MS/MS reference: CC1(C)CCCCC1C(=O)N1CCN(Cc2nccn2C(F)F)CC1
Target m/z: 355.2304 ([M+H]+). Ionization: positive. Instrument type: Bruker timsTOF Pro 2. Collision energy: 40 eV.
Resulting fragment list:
Intense (30-100%): 99.092 111.118
Moderate (5-30%): 69.071 217.127 237.197
